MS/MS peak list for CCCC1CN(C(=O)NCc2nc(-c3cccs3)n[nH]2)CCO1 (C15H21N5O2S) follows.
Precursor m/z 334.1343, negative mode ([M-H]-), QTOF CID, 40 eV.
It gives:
   ProductMz       Height
=========================
     205.018          999
     177.020          305
     221.149          210
     150.013           96
     219.073           54
